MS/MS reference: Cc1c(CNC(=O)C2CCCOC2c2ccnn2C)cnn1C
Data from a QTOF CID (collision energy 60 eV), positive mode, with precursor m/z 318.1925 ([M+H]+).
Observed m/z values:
     m/z (Th)  Relative (%)
---------------------------
       95.061             4
       97.076             3
      109.076           100
      133.064            11
      137.072             3
      148.087             3
Collision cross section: 167.4
